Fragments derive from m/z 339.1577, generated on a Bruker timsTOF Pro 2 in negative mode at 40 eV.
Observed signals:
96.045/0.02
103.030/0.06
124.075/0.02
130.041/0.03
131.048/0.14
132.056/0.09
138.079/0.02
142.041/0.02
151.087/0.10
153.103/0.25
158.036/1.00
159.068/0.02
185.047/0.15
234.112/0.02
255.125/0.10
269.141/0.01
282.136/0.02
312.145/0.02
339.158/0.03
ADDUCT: [M-H]-
CANDIDATE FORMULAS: C17H20N6O2 (+0.6 ppm), C11H26Cl2N8 (-2.3 ppm), C16H30ClFO2S (+3.1 ppm); 45 CHNOPSFCl formulas within 10 ppm
FORMULA: C17H20N6O2
SMILES: CN1CC2C(CCCN2C(=O)Nc2cnn(-c3ccncc3)c2)C1=O
